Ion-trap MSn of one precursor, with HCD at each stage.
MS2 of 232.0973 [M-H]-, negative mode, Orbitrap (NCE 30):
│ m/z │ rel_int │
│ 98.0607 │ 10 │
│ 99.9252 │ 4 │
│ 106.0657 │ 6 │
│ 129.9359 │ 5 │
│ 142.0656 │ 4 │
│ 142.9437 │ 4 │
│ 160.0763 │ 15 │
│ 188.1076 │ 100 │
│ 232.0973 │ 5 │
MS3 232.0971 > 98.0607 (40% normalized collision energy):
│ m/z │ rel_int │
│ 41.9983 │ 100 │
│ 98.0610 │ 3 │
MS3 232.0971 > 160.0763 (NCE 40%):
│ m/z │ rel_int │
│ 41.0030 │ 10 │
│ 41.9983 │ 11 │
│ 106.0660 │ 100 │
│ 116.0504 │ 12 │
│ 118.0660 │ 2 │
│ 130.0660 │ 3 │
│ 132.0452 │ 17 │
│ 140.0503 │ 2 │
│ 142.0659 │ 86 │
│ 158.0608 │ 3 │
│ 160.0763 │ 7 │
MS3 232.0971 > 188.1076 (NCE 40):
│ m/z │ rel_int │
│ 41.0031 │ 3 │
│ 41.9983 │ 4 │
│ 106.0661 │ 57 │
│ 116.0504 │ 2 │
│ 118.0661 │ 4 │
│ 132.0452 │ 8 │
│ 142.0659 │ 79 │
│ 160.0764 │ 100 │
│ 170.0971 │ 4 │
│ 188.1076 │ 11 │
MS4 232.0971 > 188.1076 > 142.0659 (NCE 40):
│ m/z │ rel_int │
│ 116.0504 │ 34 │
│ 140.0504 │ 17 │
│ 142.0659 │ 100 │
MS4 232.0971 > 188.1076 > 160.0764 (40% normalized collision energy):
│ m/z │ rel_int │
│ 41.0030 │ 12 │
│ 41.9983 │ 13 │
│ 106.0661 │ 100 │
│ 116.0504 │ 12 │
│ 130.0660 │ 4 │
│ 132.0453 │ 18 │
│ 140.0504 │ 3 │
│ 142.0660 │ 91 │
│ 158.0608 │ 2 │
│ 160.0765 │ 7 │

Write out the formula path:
C13H14NO3- -(C8H6O2)-> C5H8NO-
C13H14NO3- -(C3H4O2)-> C10H10NO-
C13H14NO3- -(CO2)-> C12H14NO- -(C2H6O)-> C10H8N-
C13H14NO3- -(CO2)-> C12H14NO- -(C2H4)-> C10H10NO-
FORMULA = C13H15NO3
SMILES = Cc1ccc(C(=O)O)cc1NC(=O)C1CCC1
NAME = 3-[(cyclobutylcarbonyl)amino]-4-methylbenzoic acid
